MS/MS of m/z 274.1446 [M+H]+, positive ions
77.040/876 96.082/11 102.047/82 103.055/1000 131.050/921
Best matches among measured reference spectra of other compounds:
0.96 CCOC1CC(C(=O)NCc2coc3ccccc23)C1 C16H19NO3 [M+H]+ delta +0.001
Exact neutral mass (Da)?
273.1365
Which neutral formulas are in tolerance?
C11H22F3NOS (-0.4 ppm), C16H19NO3 (+3.0 ppm), C11H20ClN5O (+6.2 ppm); 14 CHNOPSFCl formulas within 10 ppm
Give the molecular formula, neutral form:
C16H19NO3
Best-matching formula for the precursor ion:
C16H20NO3+
Indicative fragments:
77.040 = phenyl
Resolved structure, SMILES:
CC1CN(Cc2coc3ccccc23)CC1(C)C(=O)O
Instrument:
Bruker timsTOF Pro 2
Energy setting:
60 eV
Collision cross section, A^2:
163.0
